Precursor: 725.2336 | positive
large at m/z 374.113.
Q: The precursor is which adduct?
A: [2M+Na]+
Q: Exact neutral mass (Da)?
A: 351.1219
Q: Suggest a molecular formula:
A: C19H17N3O4
Q: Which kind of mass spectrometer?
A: Bruker timsTOF Pro 2
Q: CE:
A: stepped 20/40/60 eV
Q: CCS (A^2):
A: 266.5
